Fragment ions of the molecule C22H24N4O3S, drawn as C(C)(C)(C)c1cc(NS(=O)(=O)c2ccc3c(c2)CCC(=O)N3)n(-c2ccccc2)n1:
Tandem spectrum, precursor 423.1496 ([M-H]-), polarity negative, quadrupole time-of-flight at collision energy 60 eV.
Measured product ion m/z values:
+++ >30%: m/z 146.061 [C9H8NO-],210.026,407.120 [C21H19N4O3S-]
++ 5-30%: m/z 213.127,343.158,423.150 [C22H23N4O3S-]
+ <5%: m/z 117.046 [C7H5N2-],162.056,185.072,214.135 [C13H16N3-],393.103 [C20H17N4O3S-]
